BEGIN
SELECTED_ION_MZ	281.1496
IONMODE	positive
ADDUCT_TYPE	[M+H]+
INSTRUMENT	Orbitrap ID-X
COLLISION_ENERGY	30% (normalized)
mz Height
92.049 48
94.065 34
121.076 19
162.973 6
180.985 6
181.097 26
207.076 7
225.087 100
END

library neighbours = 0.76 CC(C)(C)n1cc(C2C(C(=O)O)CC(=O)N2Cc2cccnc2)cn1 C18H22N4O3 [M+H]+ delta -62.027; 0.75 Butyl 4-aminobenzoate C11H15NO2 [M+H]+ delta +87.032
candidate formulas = C14H20N2O4 (+0.1 ppm), C14H26ClFS (-1.6 ppm), C9H21ClN6O2 (+3.1 ppm), C15H16N6 (-4.7 ppm); 9 CHNOPSFCl formulas within 5 ppm
formula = C14H20N2O4
smiles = CC(C)(C)OC(=O)N(CCC(=O)O)Cc1cccnc1
